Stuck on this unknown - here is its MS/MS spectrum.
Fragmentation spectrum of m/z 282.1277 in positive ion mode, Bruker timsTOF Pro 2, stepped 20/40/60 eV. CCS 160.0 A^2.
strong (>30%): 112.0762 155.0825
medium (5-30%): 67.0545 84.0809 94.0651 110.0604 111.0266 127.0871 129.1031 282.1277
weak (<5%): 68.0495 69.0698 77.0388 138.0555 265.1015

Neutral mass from [M+H]+: 282.1277 - 1.0073 = 281.1204 Da.
Formula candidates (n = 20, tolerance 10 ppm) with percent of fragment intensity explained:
C10H20FN3O3S -1.8 ppm, 98%
C13H19N3O2S +2.2 ppm, 100%
C8H14F3N7O -2.7 ppm, 77%
C10H17F2N3O4 +6.1 ppm, 96%
Final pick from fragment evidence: C13H19N3O2S, at +2.2 ppm, RDBE 6.
Peak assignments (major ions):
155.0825 C7H11N2O2+, loss of C6H9NS
129.1031 C6H13N2O+, loss of C7H7NOS
127.0871 C6H11N2O+, loss of C7H9NOS
112.0762 C6H10NO+, loss of C7H10N2OS
110.0604 C6H8NO+, loss of C7H12N2OS
94.0651 C6H8N+, loss of C7H12N2O2S
84.0809 C5H10N+, loss of C8H10N2O2S; tetrahydropyridinium (piperidine type)
Bond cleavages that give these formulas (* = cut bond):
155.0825 *C(=O)N1CCC(C(N)=O)CC1
129.1031 *N1CCC(C(N)=O)CC1
127.0871 *N1CCC(C(N)=O)CC1
84.0809 *C1CCN(*)CC1
Taken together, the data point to N1-[2-(thiophen-3-yl)ethyl]piperidine-1,4-dicarboxamide (C13H19N3O2S; NC(=O)C1CCN(C(=O)NCCc2ccsc2)CC1).
